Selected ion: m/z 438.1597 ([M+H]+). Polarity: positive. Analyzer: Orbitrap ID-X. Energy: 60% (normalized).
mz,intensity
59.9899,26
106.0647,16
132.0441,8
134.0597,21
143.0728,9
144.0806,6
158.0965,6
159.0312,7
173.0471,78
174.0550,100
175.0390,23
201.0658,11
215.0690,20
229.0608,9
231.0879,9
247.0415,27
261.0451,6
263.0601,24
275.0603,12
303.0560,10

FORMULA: C22H23N5O3S
SMILES: COc1cccc2cc(-c3nnc(SCC(=O)Nc4ccccc4C(C)C)n3N)oc12
